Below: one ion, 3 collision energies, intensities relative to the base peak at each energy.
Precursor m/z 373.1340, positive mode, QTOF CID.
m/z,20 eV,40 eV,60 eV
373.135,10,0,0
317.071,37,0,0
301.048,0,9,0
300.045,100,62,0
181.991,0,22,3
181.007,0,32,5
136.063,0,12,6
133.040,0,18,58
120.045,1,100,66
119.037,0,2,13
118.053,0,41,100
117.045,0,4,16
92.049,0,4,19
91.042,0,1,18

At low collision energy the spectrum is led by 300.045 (C14H10N3O3S+); at high energy, 118.053 (C7H6N2+) takes over.
Adduct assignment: [M+H]+. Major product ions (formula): 317.071 C14H13N4O3S+; 300.045 C14H10N3O3S+; 181.991 C7H4NO3S+; 181.007 C7H5N2O2S+; 136.063 C7H8N2O+; 133.040 C7H5N2O+; 120.045 C7H6NO+; 118.053 C7H6N2+. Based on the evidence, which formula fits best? C18H20N4O3S. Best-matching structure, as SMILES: CC(C)(C)NC(=O)c1ccc(NS(=O)(=O)c2c[nH]c3ncccc23)cc1. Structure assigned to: N-tert-butyl-4-{1H-pyrrolo[2,3-b]pyridine-3-sulfonamido}benzamide.
